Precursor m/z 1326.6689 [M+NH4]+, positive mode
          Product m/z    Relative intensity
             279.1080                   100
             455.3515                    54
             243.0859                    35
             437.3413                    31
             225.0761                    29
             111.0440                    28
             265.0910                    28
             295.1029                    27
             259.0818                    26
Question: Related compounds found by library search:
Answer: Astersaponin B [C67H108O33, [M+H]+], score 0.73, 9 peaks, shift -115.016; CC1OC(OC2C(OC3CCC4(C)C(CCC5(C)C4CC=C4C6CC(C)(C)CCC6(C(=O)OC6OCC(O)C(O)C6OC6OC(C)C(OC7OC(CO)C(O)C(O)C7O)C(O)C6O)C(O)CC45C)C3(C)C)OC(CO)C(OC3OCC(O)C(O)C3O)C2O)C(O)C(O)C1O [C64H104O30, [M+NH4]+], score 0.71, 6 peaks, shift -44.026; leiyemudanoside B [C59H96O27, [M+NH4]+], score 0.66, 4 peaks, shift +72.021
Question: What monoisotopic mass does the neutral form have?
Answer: 1308.6350
Question: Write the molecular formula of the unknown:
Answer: C62H100O29
Question: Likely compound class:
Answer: Lipids and lipid-like molecules > Prenol lipids > Terpene glycosides
Question: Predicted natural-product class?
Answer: Terpenoids / Triterpenoids
Question: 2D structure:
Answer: CC1OC(OC2C(OC(=O)C34CCC(C)(C)CC3C3=CCC5C6(C)CCC(OC7OC(COC8OCC(O)C(O)C8O)C(O)C(O)C7O)C(C)(C)C6CCC5(C)C3(C)CC4O)OCC(O)C2O)C(O)C(O)C1OC1OCC(O)C(OC2OCC(O)C(O)C2O)C1O
Question: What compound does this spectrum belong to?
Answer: Astersaponin F
Question: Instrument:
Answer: Orbitrap ID-X
Question: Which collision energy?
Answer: NCE 15
